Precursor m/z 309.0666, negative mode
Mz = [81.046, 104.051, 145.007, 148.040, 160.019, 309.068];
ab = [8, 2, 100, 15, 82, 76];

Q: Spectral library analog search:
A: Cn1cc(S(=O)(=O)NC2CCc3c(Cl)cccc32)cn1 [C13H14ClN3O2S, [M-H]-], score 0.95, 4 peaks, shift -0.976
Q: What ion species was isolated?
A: [M-H]-
Q: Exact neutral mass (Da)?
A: 310.0736
Q: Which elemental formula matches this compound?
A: C12H14N4O4S
Q: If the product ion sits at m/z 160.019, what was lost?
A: C8H7NO2
Q: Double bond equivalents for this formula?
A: 8
Q: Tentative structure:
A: Cn1nccc1S(=O)(=O)NC(Cc1ccncc1)C(=O)O
Q: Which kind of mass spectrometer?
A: Bruker timsTOF Pro 2
Q: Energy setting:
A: 20 eV
Q: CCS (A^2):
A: 162.9
